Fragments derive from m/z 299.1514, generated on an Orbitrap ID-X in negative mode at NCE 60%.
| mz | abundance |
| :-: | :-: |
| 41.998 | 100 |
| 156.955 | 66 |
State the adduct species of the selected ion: [M-H]-
Empirical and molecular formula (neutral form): C16H20N4O2
Suggested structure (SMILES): c1(-c2cncc(C(=O)NC3CCC(O)CC3)c2)cnn(C)c1
Identify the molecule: 5-(1-methyl-1H-pyrazol-4-yl)-N-[(1r,4r)-4-hydroxycyclohexyl]pyridine-3-carboxamide
